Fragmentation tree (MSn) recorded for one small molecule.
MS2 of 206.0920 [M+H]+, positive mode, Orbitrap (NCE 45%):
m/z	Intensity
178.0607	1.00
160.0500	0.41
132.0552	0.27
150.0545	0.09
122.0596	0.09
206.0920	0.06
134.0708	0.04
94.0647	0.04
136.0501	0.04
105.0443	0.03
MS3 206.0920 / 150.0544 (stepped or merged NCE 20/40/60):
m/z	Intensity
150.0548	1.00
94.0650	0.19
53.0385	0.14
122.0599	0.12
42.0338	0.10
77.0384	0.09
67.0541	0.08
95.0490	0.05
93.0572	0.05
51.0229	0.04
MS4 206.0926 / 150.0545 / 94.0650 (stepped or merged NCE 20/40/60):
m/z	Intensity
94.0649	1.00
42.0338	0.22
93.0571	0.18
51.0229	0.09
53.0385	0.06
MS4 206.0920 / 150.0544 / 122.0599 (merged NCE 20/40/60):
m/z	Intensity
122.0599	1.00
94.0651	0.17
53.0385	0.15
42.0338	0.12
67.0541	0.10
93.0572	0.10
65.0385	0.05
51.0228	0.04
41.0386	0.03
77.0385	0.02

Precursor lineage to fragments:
C10H12N3O2+, minus C2H4N2 gives C8H8NO2+, minus C2O2 gives C6H8N+
C10H12N3O2+, minus C2H4N2 gives C8H8NO2+, minus CO gives C7H8NO+
Proposed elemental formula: C10H11N3O2. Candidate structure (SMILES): CCn1ncc2cc(C(=O)O)c(C)nc21.
